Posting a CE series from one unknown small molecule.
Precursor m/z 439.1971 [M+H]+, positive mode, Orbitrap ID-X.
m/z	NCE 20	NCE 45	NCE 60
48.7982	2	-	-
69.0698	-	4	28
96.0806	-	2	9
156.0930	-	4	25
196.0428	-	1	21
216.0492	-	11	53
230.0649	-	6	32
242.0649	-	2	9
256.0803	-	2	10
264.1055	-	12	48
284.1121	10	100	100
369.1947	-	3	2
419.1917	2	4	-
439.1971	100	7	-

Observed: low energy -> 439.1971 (C19H23F4N8+) base peak; high energy -> 284.1121 (C12H13F3N5+) base peak.
Determine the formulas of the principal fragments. 284.1121 C12H13F3N5+; 264.1055 C12H12F2N5+; 230.0649 C8H7F3N5+; 216.0492 C7H5F3N5+; 196.0428 C7H4F2N5+; 156.0930 C7H11FN3+; 69.0698 C5H9+
State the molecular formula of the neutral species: C19H22F4N8
In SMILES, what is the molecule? CCc1ncnc(N(C)CC2CCN(c3ccc4nnc(C(F)(F)F)n4n3)CC2)c1F
